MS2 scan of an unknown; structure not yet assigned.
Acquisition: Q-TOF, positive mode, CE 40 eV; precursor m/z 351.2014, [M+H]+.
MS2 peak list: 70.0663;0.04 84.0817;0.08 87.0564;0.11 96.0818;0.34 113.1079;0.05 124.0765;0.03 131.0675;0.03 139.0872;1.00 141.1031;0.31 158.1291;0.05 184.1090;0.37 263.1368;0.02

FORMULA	C15H25F3N4O2
SMILES	NC(=O)CN1CCC(NC(=O)NC2CCCC(C(F)(F)F)C2)CC1
NAME	2-[4-({[3-(trifluoromethyl)cyclohexyl]carbamoyl}amino)piperidin-1-yl]acetamide
